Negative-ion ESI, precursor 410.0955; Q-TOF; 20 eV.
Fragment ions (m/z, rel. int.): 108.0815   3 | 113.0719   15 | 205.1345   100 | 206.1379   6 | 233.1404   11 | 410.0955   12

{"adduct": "[M-H]-", "precursor_ion": "C16H20N5O4S2-", "formula": "C16H21N5O4S2", "rdbe": "9", "smiles": "N1(S(=O)(=O)c2sc(=O)[nH]c2C)CCCC1C(=O)NCCC1(CCC#C)N=N1"}
